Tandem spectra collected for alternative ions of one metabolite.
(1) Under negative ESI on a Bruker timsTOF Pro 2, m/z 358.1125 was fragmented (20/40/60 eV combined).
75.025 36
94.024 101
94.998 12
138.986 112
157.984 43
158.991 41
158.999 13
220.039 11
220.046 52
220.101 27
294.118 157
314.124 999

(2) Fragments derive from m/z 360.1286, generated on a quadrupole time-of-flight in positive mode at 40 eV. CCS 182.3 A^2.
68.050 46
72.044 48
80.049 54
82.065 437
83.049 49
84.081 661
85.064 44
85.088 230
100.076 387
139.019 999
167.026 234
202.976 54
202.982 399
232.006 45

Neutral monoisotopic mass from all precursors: 359.1198 from 358.1125 as [M-H]-, 359.1213 from 360.1286 as [M+H]+.
FORMULA	C16H22FNO5S
FRAGMENTS	from the [M-H]- precursor, 314.124 C15H21FNO3S-, 220.046 C8H11FNO3S-, 157.984 C6H3FO2S-, 138.986 C6H3O2S-, 94.024 C6H3F-
SMILES	CC(C)COC1CCN(S(=O)(=O)c2ccc(C(=O)O)c(F)c2)CC1
